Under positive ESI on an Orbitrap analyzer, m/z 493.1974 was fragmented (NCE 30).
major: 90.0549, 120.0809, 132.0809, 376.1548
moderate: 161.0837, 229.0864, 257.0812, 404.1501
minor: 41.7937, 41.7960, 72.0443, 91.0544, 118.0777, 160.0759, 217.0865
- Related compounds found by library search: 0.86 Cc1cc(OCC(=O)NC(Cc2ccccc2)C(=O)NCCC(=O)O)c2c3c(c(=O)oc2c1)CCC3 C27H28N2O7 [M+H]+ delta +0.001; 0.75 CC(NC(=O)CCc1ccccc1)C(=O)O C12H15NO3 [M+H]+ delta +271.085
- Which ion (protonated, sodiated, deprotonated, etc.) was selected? [M+H]+
- Formula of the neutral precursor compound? C27H28N2O7
- What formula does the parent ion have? C27H29N2O7+
- Assigned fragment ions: 404.1501 C24H22NO5+, 376.1548 C23H22NO4+, 257.0812 C15H13O4+, 229.0864 C14H13O3+, 161.0837 C10H11NO+, 132.0809 C9H10N+, 120.0809 C8H10N+, 90.0549 C3H8NO2+
- Output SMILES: Cc1c(OCC(=O)NC(Cc2ccccc2)C(=O)NCCC(=O)O)ccc2c3c(c(=O)oc12)CCC3
- Library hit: EiM07-17364
